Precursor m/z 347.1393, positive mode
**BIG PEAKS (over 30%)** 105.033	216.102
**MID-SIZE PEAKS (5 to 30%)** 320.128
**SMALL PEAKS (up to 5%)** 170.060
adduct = [M+H]+
neutral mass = 346.1317
formula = C21H18N2O3
diagnostic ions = 105.033 = benzoyl
groups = ester, amide, nitrile, benzene ring
smiles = c1ccccc1C(=O)N1C=Cc2ccccc2C1(C#N)CC(=O)OCC
name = ethyl(2-benzoyl-1-cyano-1,2-dihydro-1-isoquinolinyl)acetate
instrument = Orbitrap ID-X
collision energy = NCE 20
